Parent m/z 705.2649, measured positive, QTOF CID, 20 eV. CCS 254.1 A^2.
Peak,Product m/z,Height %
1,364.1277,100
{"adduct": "[2M+Na]+", "formula": "C18H19N3O4", "rdbe": "11"}
